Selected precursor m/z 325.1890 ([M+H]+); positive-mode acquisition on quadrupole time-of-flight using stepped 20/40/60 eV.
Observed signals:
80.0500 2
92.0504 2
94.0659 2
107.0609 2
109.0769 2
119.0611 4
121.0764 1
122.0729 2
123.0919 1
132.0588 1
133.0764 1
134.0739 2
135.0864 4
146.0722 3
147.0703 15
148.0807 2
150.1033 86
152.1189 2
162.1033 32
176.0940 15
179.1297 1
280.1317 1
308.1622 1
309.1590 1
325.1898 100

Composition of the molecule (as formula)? C16H20N8
Proposed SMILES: Cc1nc(N2CCc3ncnc(N(C)C)c3C2)c2cnn(C)c2n1
